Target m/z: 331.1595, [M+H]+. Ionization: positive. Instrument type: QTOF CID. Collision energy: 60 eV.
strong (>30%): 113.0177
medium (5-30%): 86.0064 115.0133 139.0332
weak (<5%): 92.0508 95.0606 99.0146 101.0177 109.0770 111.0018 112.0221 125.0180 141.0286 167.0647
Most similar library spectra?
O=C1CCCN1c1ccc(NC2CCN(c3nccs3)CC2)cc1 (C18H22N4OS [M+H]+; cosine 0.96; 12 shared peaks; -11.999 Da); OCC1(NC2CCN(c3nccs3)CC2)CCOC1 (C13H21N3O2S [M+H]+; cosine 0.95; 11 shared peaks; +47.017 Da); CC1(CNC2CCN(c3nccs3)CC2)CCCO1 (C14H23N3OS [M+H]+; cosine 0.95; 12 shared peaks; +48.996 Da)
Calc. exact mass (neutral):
330.1514
Assigned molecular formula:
C17H22N4OS
Determine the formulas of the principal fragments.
139.0332 C6H7N2S+; 113.0177 C4H5N2S+; 112.0221 C5H6NS+; 111.0018 C4H3N2S+; 86.0064 C3H4NS+
Translate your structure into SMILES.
CCC(=O)Nc1cccc(NC2CCN(c3nccs3)CC2)c1
